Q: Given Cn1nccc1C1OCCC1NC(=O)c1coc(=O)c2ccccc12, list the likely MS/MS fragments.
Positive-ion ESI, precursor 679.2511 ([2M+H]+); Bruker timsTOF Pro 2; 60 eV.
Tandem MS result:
s (over 30%):
123.0914,258.0762
m (5 to 30%):
322.1172
